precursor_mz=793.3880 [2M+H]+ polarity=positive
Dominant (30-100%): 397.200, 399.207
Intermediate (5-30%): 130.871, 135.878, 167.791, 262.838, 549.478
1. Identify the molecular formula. C20H24N6O3
2. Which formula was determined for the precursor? C40H49N12O6+
3. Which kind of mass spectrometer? Bruker timsTOF Pro 2
4. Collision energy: 60 eV
5. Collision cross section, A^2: 265.1
